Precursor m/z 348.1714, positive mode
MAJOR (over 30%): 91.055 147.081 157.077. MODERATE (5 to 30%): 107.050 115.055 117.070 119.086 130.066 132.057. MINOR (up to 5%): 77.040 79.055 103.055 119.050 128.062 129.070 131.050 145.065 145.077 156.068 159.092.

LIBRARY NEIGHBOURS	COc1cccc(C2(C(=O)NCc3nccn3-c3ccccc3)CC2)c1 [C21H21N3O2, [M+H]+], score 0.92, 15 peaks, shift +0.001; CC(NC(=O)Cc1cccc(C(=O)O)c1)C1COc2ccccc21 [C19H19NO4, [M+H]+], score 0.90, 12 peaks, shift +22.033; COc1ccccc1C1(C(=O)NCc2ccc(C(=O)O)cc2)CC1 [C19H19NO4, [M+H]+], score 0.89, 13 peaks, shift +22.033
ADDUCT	[M+H]+
NEUTRAL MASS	347.1634
FORMULA	C21H21N3O2
FRAGMENTS	157.077 C10H9N2+; 147.081 C10H11O+; 132.057 C7H6N3+; 119.086 C9H11+; 91.055 C7H7+
NAME	1-(2-methoxyphenyl)-N-[(1-phenyl-1H-imidazol-2-yl)methyl]cyclopropane-1-carboxamide
SMILES	COc1ccccc1C1(C(=O)NCc2nccn2-c2ccccc2)CC1
INSTRUMENT	Bruker timsTOF Pro 2
COLLISION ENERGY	40 eV
CCS	183.7
